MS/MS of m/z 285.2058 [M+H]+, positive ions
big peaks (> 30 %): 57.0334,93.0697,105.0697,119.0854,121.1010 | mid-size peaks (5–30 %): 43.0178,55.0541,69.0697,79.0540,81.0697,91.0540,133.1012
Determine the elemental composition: C16H28O4. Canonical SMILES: CCCCCCC1OC23OC1CCC2CCC(O)C3O. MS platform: Orbitrap ID-X. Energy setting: NCE 60%.
